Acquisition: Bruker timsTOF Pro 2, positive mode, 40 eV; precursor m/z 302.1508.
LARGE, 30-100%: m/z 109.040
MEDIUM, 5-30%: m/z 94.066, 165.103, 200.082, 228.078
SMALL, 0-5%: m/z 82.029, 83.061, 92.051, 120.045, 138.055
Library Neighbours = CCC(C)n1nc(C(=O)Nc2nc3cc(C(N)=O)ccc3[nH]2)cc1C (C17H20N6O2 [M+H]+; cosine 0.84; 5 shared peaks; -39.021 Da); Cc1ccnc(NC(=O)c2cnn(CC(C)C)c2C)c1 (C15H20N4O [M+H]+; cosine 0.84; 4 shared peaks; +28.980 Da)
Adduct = [M+H]+
Neutral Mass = 301.1426
Candidate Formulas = C10H25Cl2N5O (-0.3 ppm), C9H19N9OS (+0.7 ppm), C8H21ClFN7O2 (+2.0 ppm), C16H19N3O3 (+2.9 ppm); 30 CHNOPSFCl formulas within 10 ppm
Formula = C16H19N3O3
Smiles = Cc1c(C(=O)Nc2cccc(C(=O)O)c2)cnn1CC(C)C
Name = 3-[5-methyl-1-(2-methylpropyl)-1H-pyrazole-4-amido]benzoic acid
